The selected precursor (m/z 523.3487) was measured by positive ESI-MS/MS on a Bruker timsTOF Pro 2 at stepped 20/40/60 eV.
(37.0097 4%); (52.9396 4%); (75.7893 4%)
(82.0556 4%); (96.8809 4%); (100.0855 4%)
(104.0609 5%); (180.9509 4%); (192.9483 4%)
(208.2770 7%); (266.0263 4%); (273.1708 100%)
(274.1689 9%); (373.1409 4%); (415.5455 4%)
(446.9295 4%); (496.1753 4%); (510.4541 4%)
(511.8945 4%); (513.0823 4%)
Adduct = [2M+Na]+
Neutral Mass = 250.1794
Formula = C13H22N4O
Smiles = CN(Cc1cnn(C)c1)C(=O)NC1CCCCC1
